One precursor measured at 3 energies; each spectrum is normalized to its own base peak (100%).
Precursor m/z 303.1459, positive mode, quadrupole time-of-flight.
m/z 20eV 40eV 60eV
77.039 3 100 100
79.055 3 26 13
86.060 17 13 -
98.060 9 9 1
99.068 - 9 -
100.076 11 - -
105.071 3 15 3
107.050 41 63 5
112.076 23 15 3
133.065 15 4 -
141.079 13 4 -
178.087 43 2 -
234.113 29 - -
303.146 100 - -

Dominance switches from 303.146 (C15H19N4O3+) to 77.039 (C6H5+) across the collision energy range.
{"adduct": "[M+H]+", "fragments": "234.113 C13H16NO3+, 178.087 C10H12NO2+, 112.076 C6H10NO+, 107.050 C7H7O+, 100.076 C5H10NO+, 86.060 C4H8NO+, 79.055 C6H7+, 77.039 C6H5+", "formula": "C15H18N4O3", "smiles": "C1C(Cn2ccnn2)OCCN1C(=O)COc1ccccc1"}
